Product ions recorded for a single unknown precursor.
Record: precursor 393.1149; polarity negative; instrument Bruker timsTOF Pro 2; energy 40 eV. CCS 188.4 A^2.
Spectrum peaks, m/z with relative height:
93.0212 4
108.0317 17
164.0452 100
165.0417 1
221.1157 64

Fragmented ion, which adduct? [M-H]-
Give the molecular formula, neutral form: C16H19FN6O3S
Inferred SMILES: CC(C)(C)C(NS(=O)(=O)Cc1ccc(F)cc1)c1nc(-c2nnc[nH]2)no1
Which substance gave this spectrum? N-{2,2-dimethyl-1-[3-(4H-1,2,4-triazol-3-yl)-1,2,4-oxadiazol-5-yl]propyl}-1-(4-fluorophenyl)methanesulfonamide
